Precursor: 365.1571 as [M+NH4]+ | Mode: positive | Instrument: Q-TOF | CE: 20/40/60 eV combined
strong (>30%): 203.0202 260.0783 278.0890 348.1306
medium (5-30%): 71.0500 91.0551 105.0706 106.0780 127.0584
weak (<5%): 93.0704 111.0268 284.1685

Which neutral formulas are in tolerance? C15H25NO4S2 (+2.2 ppm), C13H24F3NO2S2 (+9.3 ppm), C10H15F2N9O3 (-9.6 ppm); 74 CHNOPSFCl formulas within 10 ppm
So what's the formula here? C15H25NO4S2
Fragment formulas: 348.1306 C15H26NO4S2+; 260.0783 C11H18NO2S2+; 203.0202 C8H11O2S2+
Annotation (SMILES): CC(COC1CCOC1)NS(=O)(=O)c1ccc(C(C)(C)C)s1
